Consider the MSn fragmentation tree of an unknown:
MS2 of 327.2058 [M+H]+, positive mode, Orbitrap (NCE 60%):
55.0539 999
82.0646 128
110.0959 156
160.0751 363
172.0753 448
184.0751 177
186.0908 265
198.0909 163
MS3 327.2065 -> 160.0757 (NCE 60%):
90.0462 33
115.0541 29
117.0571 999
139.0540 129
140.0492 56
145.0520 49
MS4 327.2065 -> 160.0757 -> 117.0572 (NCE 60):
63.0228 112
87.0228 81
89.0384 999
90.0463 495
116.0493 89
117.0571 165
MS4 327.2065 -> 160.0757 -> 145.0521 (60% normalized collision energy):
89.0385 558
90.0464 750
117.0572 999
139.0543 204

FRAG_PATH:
C20H27N2O2+ -(C10H17NO)-> C10H10NO+ -(C2H3O)-> C8H7N+
C20H27N2O2+ -(C10H17NO)-> C10H10NO+ -(CH3)-> C9H7NO+
Formula	C20H26N2O2
Class	Alkaloids and derivatives / Cinchona alkaloids
Np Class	Alkaloids > Tryptophan alkaloids
Smiles	CCC1CN2CCC1CC2C(O)c1ccnc2ccc(OC)cc12
Name	hydroquinidine
Main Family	Rubiaceae
